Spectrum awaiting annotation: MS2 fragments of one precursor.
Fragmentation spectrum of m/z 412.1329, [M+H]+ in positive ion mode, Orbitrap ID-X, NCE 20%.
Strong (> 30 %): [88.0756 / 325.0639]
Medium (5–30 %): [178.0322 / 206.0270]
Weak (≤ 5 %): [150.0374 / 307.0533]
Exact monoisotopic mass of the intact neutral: 411.1253
State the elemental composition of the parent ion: C21H22N3O4S+
Formula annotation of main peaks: 325.0639 C17H13N2O3S+, 206.0270 C10H8NO2S+, 88.0756 C4H10NO+
Name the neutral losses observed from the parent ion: C4H9NO (morpholine) to 325.0639
Determine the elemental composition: C21H21N3O4S
Best-matching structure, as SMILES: c1(NC(=O)CN2C(=O)CSc3ccccc32)ccccc1C(=O)N1CCOCC1
